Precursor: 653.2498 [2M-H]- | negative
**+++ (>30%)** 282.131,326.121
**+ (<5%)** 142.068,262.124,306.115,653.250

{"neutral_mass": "327.1282", "formula": "C16H19F2NO4", "fragments": "326.121 C16H18F2NO4-; 282.131 C15H18F2NO2-", "smiles": "COCc1cc(NC(=O)C2CCC(F)(F)CC2)cc(C(=O)O)c1", "name": "3-(4,4-difluorocyclohexaneamido)-5-(methoxymethyl)benzoic acid", "instrument": "Bruker timsTOF Pro 2", "collision_energy": "20/40/60 eV combined", "ccs": "262.9"}
